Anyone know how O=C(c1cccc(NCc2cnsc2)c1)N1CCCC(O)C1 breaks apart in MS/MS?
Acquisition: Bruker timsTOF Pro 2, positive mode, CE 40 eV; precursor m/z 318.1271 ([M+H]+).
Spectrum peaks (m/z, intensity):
84.0818(3) C5H10N+; 98.0064(100) C4H4NS+; 148.0223(2); 156.0692(4) C10H8N2+; 162.0379(6); 172.0218(7) C10H6NS+; 174.0270(4); 189.0486(70) C10H9N2S+; 207.0595(3); 217.0436(92) C11H9N2OS+
Ion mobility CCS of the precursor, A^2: 170.9
